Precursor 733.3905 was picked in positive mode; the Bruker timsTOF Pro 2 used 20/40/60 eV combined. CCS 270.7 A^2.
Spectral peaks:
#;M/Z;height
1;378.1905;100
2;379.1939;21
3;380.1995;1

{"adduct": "[2M+Na]+", "neutral_mass": "355.2008", "formula": "C19H25N5O2", "fragments": "378.1905 C19H25N5NaO2+"}
